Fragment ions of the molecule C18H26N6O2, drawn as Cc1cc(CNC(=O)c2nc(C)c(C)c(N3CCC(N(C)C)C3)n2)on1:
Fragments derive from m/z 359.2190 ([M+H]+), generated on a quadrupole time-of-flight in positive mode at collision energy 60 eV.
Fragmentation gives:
strong (>30%): 93.0450 96.0445 134.0717 146.0723 148.0873 189.1143 203.1296 204.1360
CCS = 189.7
